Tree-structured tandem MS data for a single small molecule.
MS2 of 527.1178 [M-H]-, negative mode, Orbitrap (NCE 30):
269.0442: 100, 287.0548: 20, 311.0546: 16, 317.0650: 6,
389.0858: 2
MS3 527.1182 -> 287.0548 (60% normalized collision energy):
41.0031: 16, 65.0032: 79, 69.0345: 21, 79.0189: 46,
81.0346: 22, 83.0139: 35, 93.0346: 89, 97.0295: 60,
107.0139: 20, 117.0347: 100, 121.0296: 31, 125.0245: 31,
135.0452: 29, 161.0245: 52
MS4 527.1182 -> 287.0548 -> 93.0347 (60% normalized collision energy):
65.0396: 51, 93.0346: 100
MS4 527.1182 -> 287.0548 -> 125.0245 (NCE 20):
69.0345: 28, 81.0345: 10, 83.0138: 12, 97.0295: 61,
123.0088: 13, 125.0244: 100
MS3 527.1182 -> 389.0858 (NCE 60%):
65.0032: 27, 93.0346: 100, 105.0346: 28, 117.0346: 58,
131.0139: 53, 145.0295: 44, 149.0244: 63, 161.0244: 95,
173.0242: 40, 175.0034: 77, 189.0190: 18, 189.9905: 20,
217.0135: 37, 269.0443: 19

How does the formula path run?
C26H23O12- -(C11H12O6)-> C15H11O6- -(C9H6O5)-> C6H5O-
C26H23O12- -(C11H12O6)-> C15H11O6- -(C9H6O3)-> C6H5O3-
C26H23O12- -(C7H6O3)-> C19H17O9-
1. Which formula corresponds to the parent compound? C26H24O12
2. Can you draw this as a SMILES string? O=C(OC1C(c2c(O)cc(O)c(C(=O)c3ccc(O)cc3)c2O)OC(CO)C(O)C1O)c1ccc(O)cc1
